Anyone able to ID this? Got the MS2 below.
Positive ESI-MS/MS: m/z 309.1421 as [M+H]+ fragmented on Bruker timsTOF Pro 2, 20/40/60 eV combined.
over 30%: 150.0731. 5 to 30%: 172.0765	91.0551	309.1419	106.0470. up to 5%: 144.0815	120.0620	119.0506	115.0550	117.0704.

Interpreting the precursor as [M+H]+ gives M = 309.1421 - 1.0073, i.e. 308.1348 Da.
Mass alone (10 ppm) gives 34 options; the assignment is C16H18F2N2O2, error +3.9 ppm, RDBE 8.
Going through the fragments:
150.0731 C6H10F2NO+, loss of C10H9NO
120.0620 C5H8F2N+, loss of C11H11NO2
115.0550 C6H8FO+, loss of C10H11FN2O
106.0470 C4H6F2N+, loss of C12H13NO2
91.0551 C4H8FO+, loss of C12H11FN2O
Cleavage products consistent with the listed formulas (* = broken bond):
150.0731 *CN1CCOCC(F)(F)C1
Answer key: 6,6-difluoro-4-{[3-(4-methylphenyl)-1,2-oxazol-5-yl]methyl}-1,4-oxazepane (C16H18F2N2O2); SMILES Cc1ccc(-c2cc(CN3CCOCC(F)(F)C3)on2)cc1
